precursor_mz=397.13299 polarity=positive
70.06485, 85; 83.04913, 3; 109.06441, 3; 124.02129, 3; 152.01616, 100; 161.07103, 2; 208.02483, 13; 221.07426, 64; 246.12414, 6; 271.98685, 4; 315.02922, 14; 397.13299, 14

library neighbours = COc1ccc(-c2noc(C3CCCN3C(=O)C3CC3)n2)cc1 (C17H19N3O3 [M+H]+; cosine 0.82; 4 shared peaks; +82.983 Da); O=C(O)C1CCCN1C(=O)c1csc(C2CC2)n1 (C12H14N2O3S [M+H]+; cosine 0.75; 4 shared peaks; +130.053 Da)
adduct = [M+H]+
formula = C20H20N4O3S
fragments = 221.07426 C11H13N2OS+; 152.01616 C7H6NOS+; 70.06485 C4H8N+
diagnostic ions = 70.06485 = pyrrolinium (proline/pyrrolidine immonium)
rdbe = 13
name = 1-{2-[3-(2-METHOXYPHENYL)-1,2,4-OXADIAZOL-5-YL]PYRROLIDIN-1-YL}-2-(PYRIDIN-4-YLSULFANYL)ETHAN-1-ONE
smiles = COc1ccccc1-c1noc(C2CCCN2C(=O)CSc2ccncc2)n1
instrument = Orbitrap ID-X
collision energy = NCE 30
